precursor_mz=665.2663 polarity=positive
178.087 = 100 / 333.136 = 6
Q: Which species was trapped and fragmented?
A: [2M+H]+
Q: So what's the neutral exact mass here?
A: 332.1292
Q: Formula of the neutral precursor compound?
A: C18H21ClN2O2
Q: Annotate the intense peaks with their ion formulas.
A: 333.136 C18H22ClN2O2+; 178.087 C10H12NO2+
Q: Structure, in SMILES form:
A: COc1ccc(CNCc2ccc(C)c(Cl)c2)cc1NC(C)=O
Q: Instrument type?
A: Bruker timsTOF Pro 2
Q: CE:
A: 40 eV
Q: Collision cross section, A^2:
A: 245.8
